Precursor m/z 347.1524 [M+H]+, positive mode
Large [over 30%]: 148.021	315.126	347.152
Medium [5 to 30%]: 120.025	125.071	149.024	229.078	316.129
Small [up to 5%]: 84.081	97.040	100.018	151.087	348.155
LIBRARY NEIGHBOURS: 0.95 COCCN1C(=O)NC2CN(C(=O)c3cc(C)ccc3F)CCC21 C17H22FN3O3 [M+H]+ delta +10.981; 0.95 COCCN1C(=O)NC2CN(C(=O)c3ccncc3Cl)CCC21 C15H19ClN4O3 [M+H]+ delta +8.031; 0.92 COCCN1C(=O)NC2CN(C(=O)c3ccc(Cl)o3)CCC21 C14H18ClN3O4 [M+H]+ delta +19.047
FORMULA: C17H19FN4O3
NEUTRAL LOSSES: CH4O (methanol) to 315.126
SMILES: COCCN1C(=O)NC2CN(C(=O)c3ccc(F)c(C#N)c3)CCC21
NAME: 5-[(3aR,7aS)-1-(2-methoxyethyl)-2-oxo-octahydro-1H-imidazo[4,5-c]pyridine-5-carbonyl]-2-fluorobenzonitrile
INSTRUMENT: Bruker timsTOF Pro 2
COLLISION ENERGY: stepped 20/40/60 eV
CCS: 174.9
